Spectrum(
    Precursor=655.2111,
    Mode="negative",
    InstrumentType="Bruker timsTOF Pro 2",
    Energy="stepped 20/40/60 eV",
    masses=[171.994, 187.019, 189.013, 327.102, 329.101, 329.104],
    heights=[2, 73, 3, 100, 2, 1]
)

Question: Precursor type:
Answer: [2M-H]-
Question: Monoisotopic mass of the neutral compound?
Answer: 328.1093
Question: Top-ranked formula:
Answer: C14H20N2O5S
Question: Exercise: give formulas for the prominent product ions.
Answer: 327.102 C14H19N2O5S-
Question: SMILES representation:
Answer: COc1cncc(S(=O)(=O)NC2(CC(=O)O)CCCCC2)c1
